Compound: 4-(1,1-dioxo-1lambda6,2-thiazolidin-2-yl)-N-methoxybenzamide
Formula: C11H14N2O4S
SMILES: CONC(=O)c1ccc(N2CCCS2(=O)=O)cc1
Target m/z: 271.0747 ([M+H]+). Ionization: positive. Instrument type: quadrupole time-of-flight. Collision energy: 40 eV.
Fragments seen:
91.042:12 92.050:11 104.048:5 106.065:6 119.061:54 130.067:7 132.045:100 145.076:6 147.055:10 147.093:14 148.064:12 149.072:4 160.075:4 163.087:7 211.055:12 224.038:51
CCS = 160.6
